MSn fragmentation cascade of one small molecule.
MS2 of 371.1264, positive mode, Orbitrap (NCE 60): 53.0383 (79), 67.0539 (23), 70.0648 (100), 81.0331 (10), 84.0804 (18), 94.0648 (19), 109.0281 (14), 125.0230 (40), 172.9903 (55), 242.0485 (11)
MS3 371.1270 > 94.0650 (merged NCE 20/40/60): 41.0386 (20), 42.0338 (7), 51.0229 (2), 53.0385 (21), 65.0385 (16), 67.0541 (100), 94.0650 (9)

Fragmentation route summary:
C16H23N2O6S+ -(C10H15NO6S)-> C6H8N+
- Which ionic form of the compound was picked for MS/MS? [M+H]+
- Proposed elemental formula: C16H22N2O6S
- Canonical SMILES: Cc1oc(C(=O)N2CCCC(C(=O)O)C2)cc1S(=O)(=O)N1CCCC1
